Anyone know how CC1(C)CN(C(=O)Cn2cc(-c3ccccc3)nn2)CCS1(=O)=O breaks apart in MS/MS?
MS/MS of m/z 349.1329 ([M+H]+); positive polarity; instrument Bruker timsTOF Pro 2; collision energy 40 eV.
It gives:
81.0702: 297 C6H9+
84.0809: 383 C5H10N+
97.0884: 320 C6H11N+
98.0968: 999 C6H12N+
126.0921: 499 C7H12NO+
130.0657: 709
162.0587: 535 C6H12NO2S+
176.0742: 532 C7H14NO2S+
